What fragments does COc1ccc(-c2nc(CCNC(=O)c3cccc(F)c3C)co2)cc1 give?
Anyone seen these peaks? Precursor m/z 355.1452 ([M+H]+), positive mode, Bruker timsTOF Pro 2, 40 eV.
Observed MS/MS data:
69.0337; 0.09
83.0292; 0.02
109.0451; 0.35
121.0649; 0.05
133.0646; 0.04
134.0605; 0.67
135.0445; 0.04
137.0400; 1.00
147.0805; 0.06
160.0762; 0.02
174.0918; 0.29
202.0870; 0.57
